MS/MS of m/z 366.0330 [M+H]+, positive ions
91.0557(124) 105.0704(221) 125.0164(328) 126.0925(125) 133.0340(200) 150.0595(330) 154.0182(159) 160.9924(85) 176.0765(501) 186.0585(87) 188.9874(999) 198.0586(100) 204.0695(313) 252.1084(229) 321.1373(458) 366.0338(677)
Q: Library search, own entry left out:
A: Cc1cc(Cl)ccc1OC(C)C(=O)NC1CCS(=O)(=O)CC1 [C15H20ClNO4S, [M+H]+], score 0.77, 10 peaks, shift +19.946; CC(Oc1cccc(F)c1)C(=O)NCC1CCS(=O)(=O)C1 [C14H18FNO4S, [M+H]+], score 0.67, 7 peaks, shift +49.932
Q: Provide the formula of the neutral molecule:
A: C14H17Cl2NO4S
Q: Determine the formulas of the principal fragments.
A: 252.1084 C13H18NO2S+, 204.0695 C8H14NO3S+, 188.9874 C8H7Cl2O+, 176.0765 C7H14NO2S+, 150.0595 C5H12NO2S+, 133.0340 C5H9O2S+, 126.0925 C7H12NO+, 125.0164 C7H6Cl+
Q: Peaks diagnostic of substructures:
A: 125.0164 = chlorobenzyl
Q: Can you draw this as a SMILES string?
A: O(c1ccc(Cl)cc1Cl)C(C)C(=O)NC1CCS(=O)(=O)CC1
Q: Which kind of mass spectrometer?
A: Bruker timsTOF Pro 2
Q: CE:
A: stepped 20/40/60 eV
Q: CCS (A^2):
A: 181.6
